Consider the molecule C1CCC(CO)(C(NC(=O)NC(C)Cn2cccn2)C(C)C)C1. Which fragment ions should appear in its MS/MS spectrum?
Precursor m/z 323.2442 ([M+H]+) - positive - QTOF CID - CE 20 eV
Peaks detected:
126.103;100
137.133;4
152.083;15
172.170;17
255.208;14
323.245;18
Collision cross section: 180.9
